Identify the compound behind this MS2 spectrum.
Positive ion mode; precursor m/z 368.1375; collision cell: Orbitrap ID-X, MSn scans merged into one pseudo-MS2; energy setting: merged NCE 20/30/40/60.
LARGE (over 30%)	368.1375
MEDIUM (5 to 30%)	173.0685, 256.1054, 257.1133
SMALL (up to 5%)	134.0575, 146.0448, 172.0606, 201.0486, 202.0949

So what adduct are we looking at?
[M+Na]+
Formula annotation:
C18H20FN3O3
Inferred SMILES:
Cc1ccc(=O)n(CC2CN(C(=O)C(C)Oc3ccccc3F)C2)n1
